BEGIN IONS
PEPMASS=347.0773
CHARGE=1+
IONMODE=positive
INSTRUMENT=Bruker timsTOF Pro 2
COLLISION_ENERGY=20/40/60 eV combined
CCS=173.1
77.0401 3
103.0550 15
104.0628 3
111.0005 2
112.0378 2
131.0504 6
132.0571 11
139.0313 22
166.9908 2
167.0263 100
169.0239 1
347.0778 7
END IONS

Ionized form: [M+H]+
exact_mass_neutral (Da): 346.0696
Candidate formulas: C15H14ClF3N2O2 (+1.3 ppm), C12H16Cl2N6O2 (-3.3 ppm), C15H17ClF2N2OS (-5.2 ppm); 115 CHNOPSFCl formulas within 10 ppm
Which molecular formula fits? C15H14ClF3N2O2
Which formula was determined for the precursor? C15H15ClF3N2O2+
Suggested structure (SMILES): N#CCCN(CC(F)(F)F)C(=O)C1CCOc2ccc(Cl)cc21
